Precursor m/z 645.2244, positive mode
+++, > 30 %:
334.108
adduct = [2M+Na]+
formula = C16H14FN5O
precursor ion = C32H28F2N10NaO2+
rdbe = 12
instrument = Bruker timsTOF Pro 2
collision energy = 20/40/60 eV combined
ccs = 246.4
